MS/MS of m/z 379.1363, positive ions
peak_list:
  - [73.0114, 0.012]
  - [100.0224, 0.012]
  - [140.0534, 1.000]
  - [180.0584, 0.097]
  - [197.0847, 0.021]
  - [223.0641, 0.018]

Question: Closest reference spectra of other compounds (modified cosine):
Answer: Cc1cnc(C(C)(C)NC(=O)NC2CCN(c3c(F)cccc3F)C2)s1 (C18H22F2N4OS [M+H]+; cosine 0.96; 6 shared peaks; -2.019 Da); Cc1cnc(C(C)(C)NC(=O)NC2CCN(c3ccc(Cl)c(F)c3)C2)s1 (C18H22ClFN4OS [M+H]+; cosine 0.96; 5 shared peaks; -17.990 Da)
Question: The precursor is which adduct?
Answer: [M+H]+
Question: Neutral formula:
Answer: C18H23ClN4OS
Question: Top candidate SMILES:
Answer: Cc1cnc(C(C)(C)NC(=O)NC2CCN(c3cccc(Cl)c3)C2)s1
Question: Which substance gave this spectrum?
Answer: 1-[1-(3-chlorophenyl)pyrrolidin-3-yl]-3-[2-(5-methyl-1,3-thiazol-2-yl)propan-2-yl]urea
Question: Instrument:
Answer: Bruker timsTOF Pro 2
Question: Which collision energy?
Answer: 40 eV
Question: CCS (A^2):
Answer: 192.0
